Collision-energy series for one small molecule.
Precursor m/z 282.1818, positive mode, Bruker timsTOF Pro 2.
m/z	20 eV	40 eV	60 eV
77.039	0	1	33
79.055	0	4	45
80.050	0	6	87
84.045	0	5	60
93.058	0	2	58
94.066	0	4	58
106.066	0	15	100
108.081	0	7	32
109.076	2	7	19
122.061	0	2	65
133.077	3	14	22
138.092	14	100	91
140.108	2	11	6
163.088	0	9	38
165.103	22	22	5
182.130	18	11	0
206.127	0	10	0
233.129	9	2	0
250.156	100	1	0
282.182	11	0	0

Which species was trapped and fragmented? [M+H]+
Main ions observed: 250.156 C13H20N3O2+, 182.130 C9H16N3O+, 165.103 C9H13N2O+, 163.088 C9H11N2O+, 140.108 C8H14NO+, 138.092 C8H12NO+, 133.077 C8H9N2+, 122.061 C7H8NO+
So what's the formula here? C14H23N3O3
Q: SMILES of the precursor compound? c1(C2CC2)nc(C2CCN(CC(OC)OC)CC2)no1
